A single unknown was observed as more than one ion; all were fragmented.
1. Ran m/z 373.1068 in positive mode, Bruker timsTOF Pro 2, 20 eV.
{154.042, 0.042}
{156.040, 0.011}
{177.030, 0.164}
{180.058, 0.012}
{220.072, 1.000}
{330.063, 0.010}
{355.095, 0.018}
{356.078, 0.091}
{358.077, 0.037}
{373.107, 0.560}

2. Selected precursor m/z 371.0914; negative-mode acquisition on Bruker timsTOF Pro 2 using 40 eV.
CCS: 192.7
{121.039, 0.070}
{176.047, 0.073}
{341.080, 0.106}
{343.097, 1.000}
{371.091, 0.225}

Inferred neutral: 372.0995 from 373.1068 as [M+H]+; 372.0987 from 371.0914 as [M-H]-
formula	C18H17ClN4O3
fragments	from the [M-H]- precursor, 343.097 C17H16ClN4O2-, 341.080 C17H14ClN4O2-, 176.047 C8H6N3O2-, 121.039 C6H5N2O-
smiles	O=C1COc2ncc(C(=O)N3CCNC(c4ccccc4Cl)C3)cc2N1
